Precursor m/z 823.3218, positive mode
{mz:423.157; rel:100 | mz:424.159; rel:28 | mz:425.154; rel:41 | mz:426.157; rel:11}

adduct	[2M+Na]+
neutral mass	400.1666
formula	C21H25ClN4O2
instrument	Bruker timsTOF Pro 2
collision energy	40 eV
ccs	268.9
